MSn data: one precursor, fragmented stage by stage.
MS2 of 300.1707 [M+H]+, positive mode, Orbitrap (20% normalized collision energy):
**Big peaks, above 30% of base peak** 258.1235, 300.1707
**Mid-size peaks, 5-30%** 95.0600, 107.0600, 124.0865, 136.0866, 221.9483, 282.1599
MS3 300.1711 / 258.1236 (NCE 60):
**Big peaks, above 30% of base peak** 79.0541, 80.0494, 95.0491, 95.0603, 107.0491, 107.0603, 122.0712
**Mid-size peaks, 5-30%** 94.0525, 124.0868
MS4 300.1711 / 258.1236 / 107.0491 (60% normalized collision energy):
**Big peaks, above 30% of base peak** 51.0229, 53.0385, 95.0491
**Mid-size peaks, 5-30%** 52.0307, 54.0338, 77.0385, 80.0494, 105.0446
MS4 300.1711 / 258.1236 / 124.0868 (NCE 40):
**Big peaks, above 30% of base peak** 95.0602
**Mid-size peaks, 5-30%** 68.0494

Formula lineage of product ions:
C17H22N3O2+, minus C3H6 gives C14H16N3O2+, minus C7H9N3O gives C7H7O+
C17H22N3O2+, minus C3H6 gives C14H16N3O2+, minus C8H6O2 gives C6H10N3+
Elemental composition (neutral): C17H21N3O2
SMILES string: CC(C)c1ccccc1OCC(=O)N1CCc2[nH]ncc2C1
